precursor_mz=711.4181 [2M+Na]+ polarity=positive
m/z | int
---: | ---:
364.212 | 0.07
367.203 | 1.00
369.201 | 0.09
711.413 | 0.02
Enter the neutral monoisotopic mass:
344.2134
Write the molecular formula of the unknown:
C17H32N2O3S
Label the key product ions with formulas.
367.203 C17H32N2NaO3S+
Which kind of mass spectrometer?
Bruker timsTOF Pro 2
CE:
20 eV
CCS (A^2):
271.8
